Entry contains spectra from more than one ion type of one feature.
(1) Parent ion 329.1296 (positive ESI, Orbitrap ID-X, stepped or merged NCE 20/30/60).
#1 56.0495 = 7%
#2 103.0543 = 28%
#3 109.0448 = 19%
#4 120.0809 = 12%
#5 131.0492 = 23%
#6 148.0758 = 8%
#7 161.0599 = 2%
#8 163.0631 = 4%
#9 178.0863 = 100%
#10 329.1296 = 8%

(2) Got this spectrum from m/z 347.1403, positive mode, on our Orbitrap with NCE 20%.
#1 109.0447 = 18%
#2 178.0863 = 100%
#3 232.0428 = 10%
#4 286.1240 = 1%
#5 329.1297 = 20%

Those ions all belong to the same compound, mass 346.1329 from 329.1296 as [M+H-H2O]+, 346.1330 from 347.1403 as [M+H]+.
Write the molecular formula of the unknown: C18H19FN2O4
Top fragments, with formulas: from the [M+H-H2O]+ precursor, 178.0863 C10H12NO2+, 131.0492 C9H7O+, 120.0809 C8H10N+, 109.0448 C7H6F+, 103.0543 C8H7+
Resolved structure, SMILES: CC(O)(CNC(=O)NCc1ccc(F)cc1)c1ccc2c(c1)OCO2
